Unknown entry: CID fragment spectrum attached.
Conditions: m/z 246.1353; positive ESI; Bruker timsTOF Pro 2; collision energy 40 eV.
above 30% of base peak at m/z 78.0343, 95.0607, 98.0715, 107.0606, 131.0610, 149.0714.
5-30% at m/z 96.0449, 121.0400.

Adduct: [M+H]+
Neutral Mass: 245.1277
Precursor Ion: C12H16N5O+
Fragments: 149.0714 C8H9N2O+; 131.0610 C8H7N2+; 121.0400 C6H5N2O+; 107.0606 C6H7N2+; 98.0715 C4H8N3+; 95.0607 C5H7N2+; 78.0343 C5H4N+
Formula: C12H15N5O
Rdbe: 8
Groups: amide; pyridine
Smiles: Cc1nc(C)n(CCC(=O)Nc2ccccn2)n1
